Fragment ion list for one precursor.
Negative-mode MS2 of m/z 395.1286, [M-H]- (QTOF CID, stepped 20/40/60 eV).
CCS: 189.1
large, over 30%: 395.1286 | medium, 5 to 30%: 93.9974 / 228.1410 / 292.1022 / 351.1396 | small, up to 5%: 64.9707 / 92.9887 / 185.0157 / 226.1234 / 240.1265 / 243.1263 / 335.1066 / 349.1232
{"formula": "C18H24N2O6S", "groups": "carboxylic acid, amide, methoxy, sulfonamide, benzene ring, pyrrolidine", "smiles": "CNS(=O)(=O)c1cc(C(=O)N2C(C(=O)O)CC3CCCCC32)ccc1OC"}
